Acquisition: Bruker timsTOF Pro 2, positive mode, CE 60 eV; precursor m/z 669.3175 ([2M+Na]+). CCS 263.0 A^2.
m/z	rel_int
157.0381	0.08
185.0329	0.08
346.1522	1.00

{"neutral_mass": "323.1634", "formula": "C19H21N3O2", "precursor_ion": "C38H42N6NaO4+", "fragments": "346.1522 C19H21N3NaO2+; 185.0329 C8H6N2NaO2+; 157.0381 C7H6N2NaO+", "smiles": "Cc1ccccc1C1CCN(C(=O)CNC(=O)c2ccccn2)C1"}
